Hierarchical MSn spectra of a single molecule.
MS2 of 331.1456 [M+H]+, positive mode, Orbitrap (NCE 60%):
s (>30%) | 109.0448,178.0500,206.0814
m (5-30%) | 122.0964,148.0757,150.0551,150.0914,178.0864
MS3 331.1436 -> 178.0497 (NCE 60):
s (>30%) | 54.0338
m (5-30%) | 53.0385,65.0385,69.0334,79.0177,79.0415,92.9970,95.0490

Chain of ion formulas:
C18H20FN2O3+ -(C9H12FN)-> C9H8NO3+
Formula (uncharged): C18H19FN2O3. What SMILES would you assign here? COc1cc(=O)n2c(c1C(=O)NCc1ccc(F)cc1)CCCC2.
